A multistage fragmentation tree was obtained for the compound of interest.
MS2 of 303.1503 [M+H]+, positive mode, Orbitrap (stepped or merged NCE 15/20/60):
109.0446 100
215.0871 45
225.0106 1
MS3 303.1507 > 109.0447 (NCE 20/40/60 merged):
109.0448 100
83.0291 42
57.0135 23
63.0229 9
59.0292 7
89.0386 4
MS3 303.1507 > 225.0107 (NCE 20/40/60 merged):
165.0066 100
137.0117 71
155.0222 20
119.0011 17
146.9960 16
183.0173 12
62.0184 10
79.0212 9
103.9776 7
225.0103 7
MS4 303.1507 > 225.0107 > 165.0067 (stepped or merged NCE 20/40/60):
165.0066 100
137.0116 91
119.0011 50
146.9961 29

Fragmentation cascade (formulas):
C17H20FN2O2+ -(C10H14N2O2)-> C7H6F+
Top-ranked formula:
C17H19FN2O2
Compound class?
Amino acids, peptides, and analogues
2D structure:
CC(NCc1ccc(OCc2ccccc2F)cc1)C(N)=O
Identified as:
Priralfinamide
